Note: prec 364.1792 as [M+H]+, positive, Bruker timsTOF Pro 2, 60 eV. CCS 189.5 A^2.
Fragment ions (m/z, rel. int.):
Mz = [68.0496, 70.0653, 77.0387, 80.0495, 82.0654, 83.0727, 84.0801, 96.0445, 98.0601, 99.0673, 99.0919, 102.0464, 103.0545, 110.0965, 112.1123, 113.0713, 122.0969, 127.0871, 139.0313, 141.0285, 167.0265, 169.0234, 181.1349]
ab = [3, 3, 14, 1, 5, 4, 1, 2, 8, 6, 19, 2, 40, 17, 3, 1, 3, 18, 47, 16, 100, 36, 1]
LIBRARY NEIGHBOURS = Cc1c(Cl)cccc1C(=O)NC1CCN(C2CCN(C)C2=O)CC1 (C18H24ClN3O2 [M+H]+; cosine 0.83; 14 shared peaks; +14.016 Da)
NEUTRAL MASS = 363.1714
FORMULA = C19H26ClN3O2
PRECURSOR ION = C19H27ClN3O2+
SMILES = Cc1cc(Cl)c(C(=O)NC2CCN(C3CCN(C)C3=O)CC2)cc1C
